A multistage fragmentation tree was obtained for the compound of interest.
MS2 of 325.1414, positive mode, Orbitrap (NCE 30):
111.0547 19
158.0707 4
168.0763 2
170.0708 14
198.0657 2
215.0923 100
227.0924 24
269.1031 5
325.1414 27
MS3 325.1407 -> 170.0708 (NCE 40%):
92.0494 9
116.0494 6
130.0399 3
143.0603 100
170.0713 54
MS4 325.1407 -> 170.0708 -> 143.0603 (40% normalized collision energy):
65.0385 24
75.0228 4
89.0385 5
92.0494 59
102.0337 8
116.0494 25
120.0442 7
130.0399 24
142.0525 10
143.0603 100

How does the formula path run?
C16H17N6O2+ -(C6H9N3O2)-> C10H8N3+ -(CHN)-> C9H7N2+
1. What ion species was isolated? [M+H]+
2. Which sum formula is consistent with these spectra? C16H16N6O2
3. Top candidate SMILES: Cc1noc(CCN2CC(O)=C(c3nc4ccccc4[nH]3)C2=N)n1
